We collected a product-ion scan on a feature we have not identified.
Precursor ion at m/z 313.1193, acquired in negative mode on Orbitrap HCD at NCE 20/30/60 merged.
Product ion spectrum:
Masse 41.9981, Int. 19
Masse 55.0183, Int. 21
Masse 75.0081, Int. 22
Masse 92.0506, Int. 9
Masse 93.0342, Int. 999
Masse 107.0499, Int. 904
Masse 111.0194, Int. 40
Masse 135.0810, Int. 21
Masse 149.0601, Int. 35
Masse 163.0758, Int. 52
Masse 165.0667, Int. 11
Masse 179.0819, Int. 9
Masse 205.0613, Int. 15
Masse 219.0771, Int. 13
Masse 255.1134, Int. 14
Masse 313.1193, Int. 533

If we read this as [M-H]-, the neutral should be 313.1193 + 1.0073 = 314.1266 Da.
23 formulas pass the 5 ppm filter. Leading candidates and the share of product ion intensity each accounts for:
C17H18N2O4 -0.3 ppm, 100%
C11H19N6O3P +3.0 ppm, 100%
C14H19FN2O5 -3.9 ppm, 100%
Parsimony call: C17H18N2O4 (-0.3 ppm, RDBE 10) beats C11H19N6O3P, which covers the fragments equally but needs more heteroatom kinds.
Product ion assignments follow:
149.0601 C9H9O2-, loss of C8H8N2O2
111.0194 C4H3N2O2-, loss of C13H14O2
107.0499 C7H7O-, loss of C10H10N2O3
93.0342 C6H5O-, loss of C11H12N2O3
Product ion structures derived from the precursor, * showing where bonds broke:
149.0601 *C(=O)COc1ccc(C)cc1
111.0194 *CC(=O)NNC(=O)C*
93.0342 *Oc1ccccc1
The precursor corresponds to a C17H18N2O4 species with structure c1cccc(OCC(=O)NNC(=O)COc2ccc(C)cc2)c1.
